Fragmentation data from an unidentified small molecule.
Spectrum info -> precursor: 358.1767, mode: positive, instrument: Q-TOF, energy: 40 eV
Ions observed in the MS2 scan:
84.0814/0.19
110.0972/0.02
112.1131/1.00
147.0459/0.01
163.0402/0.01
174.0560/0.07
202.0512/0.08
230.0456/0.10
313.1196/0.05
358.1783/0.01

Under [M+H]+, neutral M equals 358.1767 - 1.0073 = 357.1694 Da.
Exam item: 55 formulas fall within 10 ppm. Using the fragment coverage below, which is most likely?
C12H23N9O2S -0.3 ppm, 100%
C19H23N3O4 +1.6 ppm, 100%
C17H25F2N3OS +2.2 ppm, 96%
C14H24ClN7O2 +4.0 ppm, 96%
C10H22F3N9S +6.5 ppm, 100%
Equal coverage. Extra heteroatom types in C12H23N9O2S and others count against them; C19H23N3O4 stands (+1.6 ppm, RDBE 10).
Peak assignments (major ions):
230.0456 C12H8NO4+, loss of C7H16N2
202.0512 C11H8NO3+, loss of C8H16N2O
174.0560 C10H8NO2+, loss of C9H16N2O2
112.1131 C7H14N+, loss of C12H10N2O4
84.0814 C5H10N+, loss of C14H14N2O4; tetrahydropyridinium (piperidine type)
Parts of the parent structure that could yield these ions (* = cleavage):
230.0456 *C(=O)c1ncoc1-c1ccc2c(c1)OCCO2
202.0512 *c1ncoc1-c1ccc2c(c1)OCCO2
112.1131 *C1CCCN(CC)C1
Confirmed: CCN1CCCC(NC(=O)c2ncoc2-c2ccc3c(c2)OCCO3)C1 (C19H23N3O4).
